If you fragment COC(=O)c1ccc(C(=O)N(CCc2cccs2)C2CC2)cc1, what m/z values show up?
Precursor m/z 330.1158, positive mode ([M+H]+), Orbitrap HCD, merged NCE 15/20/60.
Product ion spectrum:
above 30% of base peak	135.0442 [C8H7O2+]; 151.0576 [C9H11S+]; 208.0792
5-30%	79.0543 [C6H7+]; 97.0109 [C5H5S+]; 330.1131
below 5%	67.0543 [C5H7+]; 95.0494 [C6H7O+]; 105.0339 [C7H5O+]; 105.0700
